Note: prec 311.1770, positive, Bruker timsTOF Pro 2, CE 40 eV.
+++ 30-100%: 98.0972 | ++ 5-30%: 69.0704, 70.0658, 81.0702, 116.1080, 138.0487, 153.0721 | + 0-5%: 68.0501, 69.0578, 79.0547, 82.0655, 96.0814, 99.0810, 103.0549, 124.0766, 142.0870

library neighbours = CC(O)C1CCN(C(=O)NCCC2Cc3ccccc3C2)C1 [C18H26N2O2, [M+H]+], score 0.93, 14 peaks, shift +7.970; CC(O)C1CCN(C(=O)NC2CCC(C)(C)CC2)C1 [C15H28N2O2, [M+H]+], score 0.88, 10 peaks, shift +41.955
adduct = [M+H]+
candidate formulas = C16H23FN2O3 (+1.5 ppm), C16H26ClF3 (+7.1 ppm), C9H26N8S2 (-7.9 ppm); 25 CHNOPSFCl formulas within 10 ppm
formula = C16H23FN2O3
name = N-[2-(4-fluoro-3-methoxyphenyl)ethyl]-3-(1-hydroxyethyl)pyrrolidine-1-carboxamide
smiles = COc1cc(CCNC(=O)N2CCC(C(C)O)C2)ccc1F
